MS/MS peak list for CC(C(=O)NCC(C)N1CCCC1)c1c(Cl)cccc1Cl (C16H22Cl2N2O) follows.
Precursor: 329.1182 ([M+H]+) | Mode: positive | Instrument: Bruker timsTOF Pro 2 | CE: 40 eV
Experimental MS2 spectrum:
strong (>30%): 172.992 [C8H7Cl2+]
medium (5-30%): 137.016 [C8H6Cl+] 258.045 [C12H14Cl2NO+]
weak (<5%): 112.112 [C7H14N+]
